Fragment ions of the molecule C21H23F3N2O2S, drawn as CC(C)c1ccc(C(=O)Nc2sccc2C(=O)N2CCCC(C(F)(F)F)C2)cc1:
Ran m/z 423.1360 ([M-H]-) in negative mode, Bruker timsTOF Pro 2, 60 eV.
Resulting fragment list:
96.9991 [149] = C4H3NS- | 123.9864 [1000] = C5H2NOS- | 150.9964 [110] = C6H3N2OS- | 208.0404 [300] | 210.0925 [262] | 243.0746 [306] | 254.0270 [177] = C14H8NO2S- | 276.0549 [365] = C11H11F3N2OS-
